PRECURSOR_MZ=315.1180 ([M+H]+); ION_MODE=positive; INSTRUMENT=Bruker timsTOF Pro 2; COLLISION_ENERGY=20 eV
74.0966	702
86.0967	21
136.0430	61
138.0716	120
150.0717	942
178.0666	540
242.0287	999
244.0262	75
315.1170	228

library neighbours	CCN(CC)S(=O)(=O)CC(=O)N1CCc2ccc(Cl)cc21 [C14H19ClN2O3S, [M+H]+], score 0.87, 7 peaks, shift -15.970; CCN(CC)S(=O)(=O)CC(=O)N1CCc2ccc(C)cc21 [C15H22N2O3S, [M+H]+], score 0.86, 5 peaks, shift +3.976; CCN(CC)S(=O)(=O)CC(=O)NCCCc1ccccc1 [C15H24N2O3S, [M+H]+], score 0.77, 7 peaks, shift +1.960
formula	C14H19FN2O3S
fragments	242.0287 C10H9FNO3S+; 150.0717 C9H9FN+; 74.0966 C4H12N+
neutral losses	C4H11N (diethylamine) to 242.0287
groups	amide, sulfonamide, benzene ring, aryl fluoride
name	N,N-diethyl-2-(6-fluoro-2,3-dihydro-1H-indol-1-yl)-2-oxoethane-1-sulfonamide
smiles	CCN(CC)S(=O)(=O)CC(=O)N1CCc2ccc(F)cc21
